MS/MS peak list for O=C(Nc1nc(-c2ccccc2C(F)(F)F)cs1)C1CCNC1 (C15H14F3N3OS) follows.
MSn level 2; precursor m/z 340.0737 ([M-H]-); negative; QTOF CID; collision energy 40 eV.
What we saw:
{pico 138.067 intens. 100, pico 142.033 intens. 3, pico 173.018 intens. 27 C9H5N2S-, pico 242.013 intens. 52 C10H5F3N2S-, pico 243.021 intens. 61 C10H6F3N2S-, pico 258.026 intens. 3, pico 297.033 intens. 3 C13H8F3N2OS-, pico 297.068 intens. 4 C14H12F3N2S-, pico 340.074 intens. 35 C15H13F3N3OS-}
Ion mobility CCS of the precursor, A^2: 177.7
